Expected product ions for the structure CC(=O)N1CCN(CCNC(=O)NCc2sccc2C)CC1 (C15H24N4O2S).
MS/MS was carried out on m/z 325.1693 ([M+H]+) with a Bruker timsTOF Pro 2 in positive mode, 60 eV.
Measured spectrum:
{"m_z": [67.0543, 70.0654, 77.0388, 84.0808, 85.0107, 111.0265, 112.0758, 113.0227, 113.0713, 113.1075, 155.0818, 156.1134], "I": [54, 40, 115, 26, 22, 1000, 55, 51, 142, 41, 28, 67], "annotation": ["C5H7+", "C4H8N+", "", "C5H10N+", "C4H5S+", "C6H7S+", "C6H10NO+", "", "C5H9N2O+", "C6H13N2+", "C7H11N2O2+", "C7H14N3O+"]}
